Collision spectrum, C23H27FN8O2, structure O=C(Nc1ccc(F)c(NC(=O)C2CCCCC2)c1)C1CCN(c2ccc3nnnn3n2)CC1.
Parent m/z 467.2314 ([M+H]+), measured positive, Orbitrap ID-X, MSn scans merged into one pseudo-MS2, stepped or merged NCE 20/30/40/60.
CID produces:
55.054(16%)
80.049(20%)
120.081(79%)
127.067(25%)
132.068(34%)
147.092(100%)
148.076(18%)
237.140(25%)
